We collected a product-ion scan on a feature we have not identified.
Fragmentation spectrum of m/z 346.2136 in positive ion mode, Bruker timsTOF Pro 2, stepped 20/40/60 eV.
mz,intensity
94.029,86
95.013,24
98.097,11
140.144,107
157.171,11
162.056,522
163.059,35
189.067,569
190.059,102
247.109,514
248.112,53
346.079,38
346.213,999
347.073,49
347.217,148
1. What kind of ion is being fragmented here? [M+H]+
2. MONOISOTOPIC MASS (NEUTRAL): 345.2052
3. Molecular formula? C19H27N3O3
4. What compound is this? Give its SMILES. Cc1oc(-c2ccco2)nc1CC(=O)NC(C)CN1CCC(C)CC1
